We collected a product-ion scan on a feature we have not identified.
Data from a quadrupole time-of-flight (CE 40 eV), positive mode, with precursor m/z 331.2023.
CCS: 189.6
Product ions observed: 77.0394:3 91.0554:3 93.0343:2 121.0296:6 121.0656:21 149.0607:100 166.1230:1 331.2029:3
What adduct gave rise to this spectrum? [M+H]+. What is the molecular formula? C19H26N2O3. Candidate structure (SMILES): CCOc1cccc(C(=O)N2CC3(CCNCC3)C3COCC32)c1.
